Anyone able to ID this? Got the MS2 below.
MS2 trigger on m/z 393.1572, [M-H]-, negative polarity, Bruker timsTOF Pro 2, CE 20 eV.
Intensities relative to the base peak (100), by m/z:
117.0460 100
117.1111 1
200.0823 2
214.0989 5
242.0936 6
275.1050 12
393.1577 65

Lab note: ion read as [M-H]-, so M = 393.1572 + 1.0073 = 394.1645 Da.
118 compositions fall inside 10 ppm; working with C21H22N4O4 (+0.9 ppm; RDBE 13).
Product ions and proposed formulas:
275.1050 C14H15N2O4-, loss of C7H6N2
242.0936 C13H12N3O2-, loss of C8H9NO2
214.0989 C12H12N3O-, loss of C9H9NO3
117.0460 C7H5N2-, loss of C14H16N2O4
Give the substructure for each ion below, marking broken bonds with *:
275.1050 *C(=O)CN(CC)CC(=O)Nc1ccc2c(c1)OCCO2
242.0936 *C(=O)CN(CC)CC(=O)Nc1cccc(C#N)c1
214.0989 *CN(CC)CC(=O)Nc1cccc(C#N)c1
117.0460 *Nc1cccc(C#N)c1
Taken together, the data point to CCN(CC(=O)Nc1cccc(C#N)c1)CC(=O)Nc1ccc2c(c1)OCCO2 (C21H22N4O4).
